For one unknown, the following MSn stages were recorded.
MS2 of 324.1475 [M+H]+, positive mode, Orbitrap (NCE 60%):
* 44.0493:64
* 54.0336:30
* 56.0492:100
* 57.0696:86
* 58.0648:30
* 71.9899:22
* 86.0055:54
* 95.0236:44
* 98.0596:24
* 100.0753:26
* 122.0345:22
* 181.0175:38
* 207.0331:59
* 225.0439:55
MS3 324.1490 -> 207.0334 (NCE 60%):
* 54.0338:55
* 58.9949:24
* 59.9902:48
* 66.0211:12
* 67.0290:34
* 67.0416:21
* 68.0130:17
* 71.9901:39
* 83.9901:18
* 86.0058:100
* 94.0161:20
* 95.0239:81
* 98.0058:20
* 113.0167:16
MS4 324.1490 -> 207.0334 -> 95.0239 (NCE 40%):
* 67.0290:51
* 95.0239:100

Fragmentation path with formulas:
C14H22N5O2S+ -(C6H15NO)-> C8H7N4OS+
Formula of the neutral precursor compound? C14H21N5O2S
Structure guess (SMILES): CC(C)CN1CCOC(CNc2nnc(-c3ccon3)s2)C1
